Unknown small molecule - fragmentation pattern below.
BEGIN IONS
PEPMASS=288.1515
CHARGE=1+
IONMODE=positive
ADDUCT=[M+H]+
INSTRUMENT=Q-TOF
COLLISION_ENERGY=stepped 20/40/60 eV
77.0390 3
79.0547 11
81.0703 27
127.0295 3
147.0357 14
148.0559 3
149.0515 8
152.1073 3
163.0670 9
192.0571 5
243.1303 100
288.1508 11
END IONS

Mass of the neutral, [M+H]+ basis: 288.1515 - 1.0073 = 287.1442 Da
Considering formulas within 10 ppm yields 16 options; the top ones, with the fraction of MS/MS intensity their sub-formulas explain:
C13H19F2N3O2 -1.1 ppm, 78%
C14H23FNO2P -2.9 ppm, 87%
C16H18FN3O +2.9 ppm, 100%
C15H23ClFNO -3.5 ppm, 78%
Most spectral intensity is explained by C16H18FN3O; it sits at +2.9 ppm with RDBE 9.
Breaking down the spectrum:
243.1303 C15H16FN2+, loss of formamide (or NH3 + CO) (CH3NO)
192.0571 C9H7FN3O+, loss of C7H12
163.0670 C9H8FN2+, loss of C7H11NO
149.0515 C8H6FN2+, loss of C8H13NO
147.0357 C8H4FN2+, loss of C8H15NO
81.0703 C6H9+, loss of C10H10FN3O
79.0547 C6H7+, loss of C10H12FN3O
Substructure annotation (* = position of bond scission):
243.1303 *C1CC2CCCCC2N1c1cccc(F)c1C#N
192.0571 *C(C(N)=O)N(*)c1cccc(F)c1C#N
81.0703 *C1CCCCC1*
79.0547 *C1CCCCC1*
Structure: C12CCCCC1N(c1cccc(F)c1C#N)C(C(N)=O)C2 (C16H18FN3O).
